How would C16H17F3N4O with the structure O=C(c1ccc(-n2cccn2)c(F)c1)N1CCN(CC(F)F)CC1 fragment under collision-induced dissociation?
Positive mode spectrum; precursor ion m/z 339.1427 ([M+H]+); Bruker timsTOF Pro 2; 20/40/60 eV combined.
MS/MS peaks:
major (30-100%):
189.0473 [C10H6FN2O+]
moderate (5-30%):
134.0409 [C5H6F2NO+], 161.0516 [C6H7F2N2O+], 339.1439 [C16H18F3N4O+]
minor (0-5%):
107.0297 [C7H4F+], 133.0457, 135.0387, 141.0454 [C6H6FN2O+]
